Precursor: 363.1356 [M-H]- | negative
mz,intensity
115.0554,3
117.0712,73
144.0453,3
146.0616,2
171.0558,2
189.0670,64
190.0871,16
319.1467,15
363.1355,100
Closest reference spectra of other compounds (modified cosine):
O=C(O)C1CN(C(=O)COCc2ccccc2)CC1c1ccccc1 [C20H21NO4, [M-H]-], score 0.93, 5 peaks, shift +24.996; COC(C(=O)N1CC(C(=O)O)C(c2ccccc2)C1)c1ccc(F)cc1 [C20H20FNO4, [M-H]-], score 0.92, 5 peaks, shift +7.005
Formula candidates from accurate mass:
C15H25ClF4O3 (+0.1 ppm), C10H25FN4O7S (+0.2 ppm), C21H20N2O4 (+1.6 ppm), C26H20O2 (-9.5 ppm); 98 CHNOPSFCl formulas within 10 ppm
Which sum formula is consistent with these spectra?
C21H20N2O4
Proposed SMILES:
O=C(O)C1CN(C(=O)CN2Cc3ccccc3C2=O)CC1c1ccccc1
Which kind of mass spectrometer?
Bruker timsTOF Pro 2
Which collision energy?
20/40/60 eV combined
Collision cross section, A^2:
192.3
